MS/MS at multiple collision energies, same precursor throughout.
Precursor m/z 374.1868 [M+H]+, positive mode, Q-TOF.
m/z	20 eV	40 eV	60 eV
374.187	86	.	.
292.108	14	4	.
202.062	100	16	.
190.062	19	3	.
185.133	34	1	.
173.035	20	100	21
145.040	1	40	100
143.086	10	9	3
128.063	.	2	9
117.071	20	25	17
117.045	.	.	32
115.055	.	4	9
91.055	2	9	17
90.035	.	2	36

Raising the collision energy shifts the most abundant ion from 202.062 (C10H8N3O2+) to 145.040 (C8H5N2O+).
Based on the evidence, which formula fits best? C23H23N3O2. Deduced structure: O=C(c1n[nH]c(=O)c2ccccc12)N1CC(c2ccccc2)C2CCCCC21.
